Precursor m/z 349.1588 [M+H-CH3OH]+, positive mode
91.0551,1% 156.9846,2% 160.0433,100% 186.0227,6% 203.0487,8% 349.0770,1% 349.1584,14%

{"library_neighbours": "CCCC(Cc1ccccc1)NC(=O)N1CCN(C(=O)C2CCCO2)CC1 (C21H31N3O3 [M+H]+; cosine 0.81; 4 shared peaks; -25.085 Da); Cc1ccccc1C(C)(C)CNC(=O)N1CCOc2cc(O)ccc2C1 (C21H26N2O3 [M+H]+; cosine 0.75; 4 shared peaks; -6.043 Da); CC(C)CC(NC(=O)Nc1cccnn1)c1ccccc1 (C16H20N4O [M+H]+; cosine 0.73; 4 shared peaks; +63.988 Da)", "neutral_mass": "380.1770", "formula": "C19H28N2O4S", "rdbe": "7", "smiles": "CCC(CCc1ccccc1)NC(=O)N1CC2C(OC)CS(=O)(=O)C2C1", "instrument": "Bruker timsTOF Pro 2", "collision_energy": "20 eV", "ccs": "176.1"}
